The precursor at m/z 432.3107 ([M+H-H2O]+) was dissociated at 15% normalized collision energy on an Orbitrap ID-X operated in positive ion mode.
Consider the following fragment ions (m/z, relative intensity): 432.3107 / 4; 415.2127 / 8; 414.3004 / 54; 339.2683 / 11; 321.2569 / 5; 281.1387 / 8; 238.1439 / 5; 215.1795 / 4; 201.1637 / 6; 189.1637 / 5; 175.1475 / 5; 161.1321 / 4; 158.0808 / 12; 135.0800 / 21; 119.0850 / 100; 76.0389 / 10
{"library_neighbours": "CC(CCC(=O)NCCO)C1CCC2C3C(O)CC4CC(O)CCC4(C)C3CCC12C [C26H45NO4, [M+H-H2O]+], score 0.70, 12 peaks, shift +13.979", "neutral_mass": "449.3141", "formula": "C26H43NO5", "class": "Steroids and steroid derivatives / Bile acids, alcohols and derivatives", "np_class": "Terpenoids; Steroids", "groups": "carboxylic acid, amide, alcohol, steroid-type tetracycle", "smiles": "C(C)(CCC(=O)NCC(=O)O)C1CCC2C3C(O)CC4CC(O)CCC4(C)C3CCC12C"}
